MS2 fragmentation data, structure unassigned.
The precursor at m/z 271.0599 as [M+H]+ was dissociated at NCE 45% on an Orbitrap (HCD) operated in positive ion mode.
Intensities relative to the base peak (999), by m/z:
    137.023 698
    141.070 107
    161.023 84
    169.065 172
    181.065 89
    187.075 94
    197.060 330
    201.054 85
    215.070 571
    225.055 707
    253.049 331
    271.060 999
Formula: C15H10O5
Smiles: O=c1c(-c2ccc(O)c(O)c2)coc2cc(O)ccc12
Name: 3',4',7-Trihydroxyisoflavone
Reported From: Streptomyces avermitilis, Dalbergia odorifera, Streptomyces cavourensis, Streptomyces bacillaris and others
